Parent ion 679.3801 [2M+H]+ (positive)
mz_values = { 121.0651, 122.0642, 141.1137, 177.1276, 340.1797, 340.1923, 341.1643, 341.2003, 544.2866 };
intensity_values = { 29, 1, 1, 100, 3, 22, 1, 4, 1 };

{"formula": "C18H29NO3S", "fragments": "177.1276 C12H17O+, 121.0651 C8H9O+", "groups": "sulfone, secondary amine, benzene ring", "smiles": "CC(NCC1CCS(=O)(=O)CC1)c1ccc(OC(C)(C)C)cc1", "instrument": "Bruker timsTOF Pro 2", "collision_energy": "20 eV", "ccs": "262.2"}
